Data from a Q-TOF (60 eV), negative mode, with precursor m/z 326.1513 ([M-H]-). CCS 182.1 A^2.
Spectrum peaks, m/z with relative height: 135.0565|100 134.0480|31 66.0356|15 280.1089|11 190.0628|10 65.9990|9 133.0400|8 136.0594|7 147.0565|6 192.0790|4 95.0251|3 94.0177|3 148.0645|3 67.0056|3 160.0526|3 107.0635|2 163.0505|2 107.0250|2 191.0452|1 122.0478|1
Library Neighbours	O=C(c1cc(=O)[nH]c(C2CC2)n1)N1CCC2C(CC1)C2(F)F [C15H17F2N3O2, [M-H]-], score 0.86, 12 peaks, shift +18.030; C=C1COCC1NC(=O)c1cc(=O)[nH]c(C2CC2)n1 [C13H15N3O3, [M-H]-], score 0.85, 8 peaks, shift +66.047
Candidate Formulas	C9H23FN7O3P (+0.5 ppm), C18H21N3O3 (+0.9 ppm), C10H26ClN7OS (-6.8 ppm), C18H21F4N (-7.4 ppm); 37 CHNOPSFCl formulas within 10 ppm
Formula	C18H21N3O3
Smiles	CN(C(=O)c1cc(=O)[nH]c(C2CC2)n1)C(CCO)c1ccccc1
